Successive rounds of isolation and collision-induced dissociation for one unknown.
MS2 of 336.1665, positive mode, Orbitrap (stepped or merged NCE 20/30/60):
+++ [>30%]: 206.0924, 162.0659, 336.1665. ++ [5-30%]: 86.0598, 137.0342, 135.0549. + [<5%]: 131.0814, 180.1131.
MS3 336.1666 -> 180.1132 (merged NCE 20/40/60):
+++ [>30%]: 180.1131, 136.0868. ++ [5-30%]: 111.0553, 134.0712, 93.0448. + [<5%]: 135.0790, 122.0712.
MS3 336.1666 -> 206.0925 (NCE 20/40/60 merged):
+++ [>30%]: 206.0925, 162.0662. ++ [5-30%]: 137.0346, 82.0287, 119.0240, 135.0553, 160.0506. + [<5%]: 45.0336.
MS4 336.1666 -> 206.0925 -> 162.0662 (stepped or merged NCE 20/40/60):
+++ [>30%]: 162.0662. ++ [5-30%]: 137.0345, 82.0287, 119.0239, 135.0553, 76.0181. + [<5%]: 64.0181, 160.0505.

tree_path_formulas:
C15H22N5O4+ -(C6H8N2O3)-> C9H14N3O+
C15H22N5O4+ -(C5H10N2O2)-> C10H12N3O2+ -(C2H4O)-> C8H8N3O+
{"adduct": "[M+H]+", "formula": "C15H21N5O4", "smiles": "NC(=O)C1CN(C(=O)Nc2ccc(N3CCOCC3)nc2)CCO1", "name": "N4-[6-(morpholin-4-yl)pyridin-3-yl]morpholine-2,4-dicarboxamide"}
